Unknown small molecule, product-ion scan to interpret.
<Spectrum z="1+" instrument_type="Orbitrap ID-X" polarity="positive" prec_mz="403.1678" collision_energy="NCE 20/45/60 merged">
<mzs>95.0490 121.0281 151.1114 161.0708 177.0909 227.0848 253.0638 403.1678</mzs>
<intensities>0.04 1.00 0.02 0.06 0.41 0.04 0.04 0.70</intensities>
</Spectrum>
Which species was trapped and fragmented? [M+H]+
Monoisotopic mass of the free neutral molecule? 402.1613
Precursor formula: C21H27N2O4S+
From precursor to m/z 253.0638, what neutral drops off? C10H14O
What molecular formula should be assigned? C21H26N2O4S
Detected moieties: amide; aniline nitrogen; sulfonamide; benzene ring
Tentative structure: CCCCOc1ccc(C(=O)Nc2cc(N3CCCS3(=O)=O)ccc2C)cc1
